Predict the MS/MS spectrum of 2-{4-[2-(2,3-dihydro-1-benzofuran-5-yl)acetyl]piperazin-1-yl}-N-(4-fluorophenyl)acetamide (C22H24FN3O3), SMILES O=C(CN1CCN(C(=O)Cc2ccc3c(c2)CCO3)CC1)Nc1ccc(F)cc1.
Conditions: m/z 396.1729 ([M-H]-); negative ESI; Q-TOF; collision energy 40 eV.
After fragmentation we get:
strong (>30%): 236.1203 [C12H15FN3O-]
medium (5-30%): 110.0413 [C6H5FN-]
weak (<5%): 125.0709 [C6H9N2O-] 193.0773
Collision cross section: 189.6
